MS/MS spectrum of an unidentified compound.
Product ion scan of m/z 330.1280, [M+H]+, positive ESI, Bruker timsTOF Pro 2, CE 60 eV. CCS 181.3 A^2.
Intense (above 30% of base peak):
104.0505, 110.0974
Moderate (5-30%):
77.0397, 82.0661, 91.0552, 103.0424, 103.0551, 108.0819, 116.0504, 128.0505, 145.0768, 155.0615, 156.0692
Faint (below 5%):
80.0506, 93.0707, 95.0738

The [M+H]+ assignment implies a neutral mass of 330.1280 - 1.0073 = 329.1207 Da.
formula_candidates=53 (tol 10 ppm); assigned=C17H19N3O2S; error=+2.8 ppm; rdbe=10
Candidate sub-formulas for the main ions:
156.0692 C10H8N2+, loss of C7H12NO2S
110.0974 C7H12N+, loss of C10H8N2O2S
91.0552 C7H7+, loss of C10H13N3O2S
82.0661 C5H8N+, loss of C12H12N2O2S
77.0397 C6H5+, loss of C11H15N3O2S; phenyl
Fragment-to-structure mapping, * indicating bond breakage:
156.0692 *c1cnc(-c2ccccc2)nc1
110.0974 *N1CCCC2(CC2)C1
77.0397 *c1ccccc1
Identified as c1ccccc1-c1ncc(S(=O)(=O)N2CCCC3(CC3)C2)cn1 (molecular formula C17H19N3O2S).
